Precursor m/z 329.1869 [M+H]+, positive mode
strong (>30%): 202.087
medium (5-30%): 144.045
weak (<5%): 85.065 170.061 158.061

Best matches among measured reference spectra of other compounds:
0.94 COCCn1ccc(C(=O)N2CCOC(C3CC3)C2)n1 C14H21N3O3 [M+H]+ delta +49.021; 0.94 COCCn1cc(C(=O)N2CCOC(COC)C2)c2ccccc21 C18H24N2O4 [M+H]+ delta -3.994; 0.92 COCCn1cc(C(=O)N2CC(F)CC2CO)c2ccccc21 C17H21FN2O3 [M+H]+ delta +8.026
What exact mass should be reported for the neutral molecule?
328.1787
Possible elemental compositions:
C19H24N2O3 (+2.8 ppm), C10H29N6O2PS (-4.3 ppm), C13H25N6O2P (+6.0 ppm), C13H29ClN2O5 (+9.5 ppm); 37 CHNOPSFCl formulas within 10 ppm
Which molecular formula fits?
C19H24N2O3
Give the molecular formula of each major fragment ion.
202.087 C12H12NO2+; 144.045 C9H6NO+; 85.065 C5H9O+
Identify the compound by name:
1-(2-methoxyethyl)-3-{octahydrocyclopenta[b][1,4]oxazine-4-carbonyl}-1H-indole
Can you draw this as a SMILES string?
COCCn1cc(C(=O)N2CCOC3CCCC32)c2ccccc21
Instrument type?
Bruker timsTOF Pro 2
Collision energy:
40 eV
CCS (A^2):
178.2
